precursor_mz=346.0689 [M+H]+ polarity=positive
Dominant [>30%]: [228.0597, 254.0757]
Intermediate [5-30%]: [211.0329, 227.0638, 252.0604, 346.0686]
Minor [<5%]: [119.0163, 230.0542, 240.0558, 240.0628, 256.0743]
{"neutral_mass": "345.0606", "formula": "C16H15N3O2S2", "smiles": "C1CS(=O)(=O)CC1Nc1ncnc2scc(-c3ccccc3)c12", "instrument": "Bruker timsTOF Pro 2", "collision_energy": "40 eV", "ccs": "174.8"}
